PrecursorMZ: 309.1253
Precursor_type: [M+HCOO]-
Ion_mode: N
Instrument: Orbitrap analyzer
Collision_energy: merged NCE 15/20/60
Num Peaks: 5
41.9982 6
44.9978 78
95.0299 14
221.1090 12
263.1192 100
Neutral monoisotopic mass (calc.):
264.1274
Which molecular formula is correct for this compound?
C14H17FN2O2
Interpreted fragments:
263.1192 C14H16FN2O2-; 221.1090 C12H14FN2O-; 95.0299 C6H4F-; 41.9982 CNO-
Predicted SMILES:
c1cc(C(=O)NC2CCN(C(C)=O)CC2)ccc1F
